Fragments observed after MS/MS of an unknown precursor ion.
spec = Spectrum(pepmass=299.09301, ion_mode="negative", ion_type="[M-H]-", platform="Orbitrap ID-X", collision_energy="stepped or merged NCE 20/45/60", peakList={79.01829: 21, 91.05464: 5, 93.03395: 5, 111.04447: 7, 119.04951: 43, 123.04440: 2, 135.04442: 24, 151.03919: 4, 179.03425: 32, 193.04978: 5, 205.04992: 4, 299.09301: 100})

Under [M-H]-, neutral M equals 299.09301 + 1.0073 = 300.1003 Da.
Mass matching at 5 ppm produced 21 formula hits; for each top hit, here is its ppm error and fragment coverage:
C10H16N6O3S -0.6 ppm, 100%
C17H16O5 +1.7 ppm, 100%
C14H17FO6 -2.1 ppm, 100%
C15H18F2O2S +2.4 ppm, 100%
C12H17ClN4O3 +4.6 ppm, 100%
Tie-break: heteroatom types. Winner C17H16O5 (+1.7 ppm, RDBE 10); runner-up C14H17FO6 needs more element kinds.
Major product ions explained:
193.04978 C10H9O4-, loss of C7H6O
179.03425 C9H7O4-, loss of C8H8O
135.04442 C8H7O2-, loss of C9H8O3
119.04951 C8H7O-, loss of C9H8O4
111.04447 C6H7O2-, loss of C11H8O3
Biosynthetic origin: Shikimates and Phenylpropanoids; Flavonoids; Flavanones
Output: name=Farrerol; formula=C17H16O5; smiles=Cc1c(O)c(C)c2c(c1O)C(=O)CC(c1ccc(O)cc1)O2
